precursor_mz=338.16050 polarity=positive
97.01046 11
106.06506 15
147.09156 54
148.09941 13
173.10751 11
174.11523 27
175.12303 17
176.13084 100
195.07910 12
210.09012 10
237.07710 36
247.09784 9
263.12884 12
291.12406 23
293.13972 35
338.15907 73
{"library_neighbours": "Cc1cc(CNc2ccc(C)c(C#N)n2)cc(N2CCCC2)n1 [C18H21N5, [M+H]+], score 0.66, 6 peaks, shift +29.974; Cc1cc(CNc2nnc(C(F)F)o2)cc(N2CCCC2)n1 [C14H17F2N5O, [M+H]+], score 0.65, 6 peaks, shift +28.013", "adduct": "[M+H]+", "candidate_formulas": "C14H24FNO7 (-1.4 ppm), C18H19N5O2 (-1.9 ppm), C10H21ClFN9O (-2.8 ppm), C12H25Cl2N7 (-4.8 ppm); 19 CHNOPSFCl formulas within 5 ppm", "formula": "C18H19N5O2", "fragments": "293.13972 C17H17N4O+, 291.12406 C17H15N4O+, 263.12884 C16H15N4+, 247.09784 C15H11N4+, 237.07710 C13H9N4O+, 195.07910 C12H9N3+", "smiles": "C1(N)(C(=O)Nc2ccc3nc(-c4ccccn4)[nH]c3c2)CCOCC1", "instrument": "Orbitrap ID-X, MSn scans merged into one pseudo-MS2", "collision_energy": "merged NCE 20/40/45/60"}
